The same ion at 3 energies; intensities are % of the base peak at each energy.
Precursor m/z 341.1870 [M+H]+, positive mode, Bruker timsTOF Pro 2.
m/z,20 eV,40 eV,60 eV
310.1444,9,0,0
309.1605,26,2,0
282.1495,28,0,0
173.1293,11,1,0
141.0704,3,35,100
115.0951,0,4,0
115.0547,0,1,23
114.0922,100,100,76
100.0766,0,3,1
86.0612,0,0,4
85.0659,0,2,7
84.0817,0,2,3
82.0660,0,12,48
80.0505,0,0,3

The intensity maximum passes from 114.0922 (C6H12NO+) at low energy to 141.0704 (C11H9+) at high energy.
Formula: C20H24N2O3
Name: 2-(methoxymethyl)-N-methyl-1-[2-(naphthalen-1-yl)acetyl]pyrrolidine-2-carboxamide
Smiles: CNC(=O)C1(COC)CCCN1C(=O)Cc1cccc2ccccc12
